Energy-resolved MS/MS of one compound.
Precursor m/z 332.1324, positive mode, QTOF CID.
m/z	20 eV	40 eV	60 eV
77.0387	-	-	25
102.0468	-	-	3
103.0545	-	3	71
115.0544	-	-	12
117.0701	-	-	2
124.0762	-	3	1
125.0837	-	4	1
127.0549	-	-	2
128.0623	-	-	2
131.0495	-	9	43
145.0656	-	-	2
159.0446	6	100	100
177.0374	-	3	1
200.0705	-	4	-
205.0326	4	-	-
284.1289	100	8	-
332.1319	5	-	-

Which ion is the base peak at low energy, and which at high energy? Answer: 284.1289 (C17H18NO3+) and 159.0446 (C10H7O2+), respectively.
Question: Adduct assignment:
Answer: [M+H]+
Question: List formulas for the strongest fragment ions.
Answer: 284.1289 C17H18NO3+; 159.0446 C10H7O2+; 131.0495 C9H7O+; 115.0544 C9H7+; 103.0545 C8H7+; 77.0387 C6H5+
Question: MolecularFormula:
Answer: C18H21NO3S
Question: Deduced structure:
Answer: c1cccc2oc(C(=O)N3CCOC4CCCC43)c(CSC)c12
Question: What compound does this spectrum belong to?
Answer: rac-(4aR,7aS)-4-{3-[(methylsulfanyl)methyl]-1-benzofuran-2-carbonyl}-octahydrocyclopenta[b][1,4]oxazine
